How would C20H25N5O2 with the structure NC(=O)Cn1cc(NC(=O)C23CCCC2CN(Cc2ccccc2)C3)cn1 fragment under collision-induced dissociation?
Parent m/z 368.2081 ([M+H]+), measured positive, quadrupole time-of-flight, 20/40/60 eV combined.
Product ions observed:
strong (>30%): 91.055 228.139 368.209
medium (5-30%): 200.144 231.125 350.198
weak (<5%): 81.071 198.128
CCS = 197.7
